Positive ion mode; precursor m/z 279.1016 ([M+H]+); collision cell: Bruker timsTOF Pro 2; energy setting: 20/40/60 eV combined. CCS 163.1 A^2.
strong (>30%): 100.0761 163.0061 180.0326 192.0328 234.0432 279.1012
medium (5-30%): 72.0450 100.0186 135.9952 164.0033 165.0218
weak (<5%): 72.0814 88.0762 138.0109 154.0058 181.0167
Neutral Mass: 278.0934
Precursor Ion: C13H16ClN4O+
Neutral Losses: C2H7N (dimethylamine or ethylamine) to 234.0432
Formula: C13H15ClN4O
Smiles: CN(C)C(=O)CCNc1cnc2cc(Cl)ccc2n1
